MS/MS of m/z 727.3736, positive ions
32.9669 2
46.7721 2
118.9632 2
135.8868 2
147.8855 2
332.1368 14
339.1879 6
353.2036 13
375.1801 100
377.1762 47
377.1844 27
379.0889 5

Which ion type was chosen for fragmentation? [2M+Na]+
Neutral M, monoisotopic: 352.1918
What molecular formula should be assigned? C19H29ClN2O2
Compound: 3-{[(2S,3R)-2-tert-butyloxolan-3-yl]methyl}-1-[(2-chlorophenyl)methyl]-1-ethylurea
Canonical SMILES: CCN(Cc1ccccc1Cl)C(=O)NCC1CCOC1C(C)(C)C
MS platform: Bruker timsTOF Pro 2
Collision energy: 60 eV
CCS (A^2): 253.1
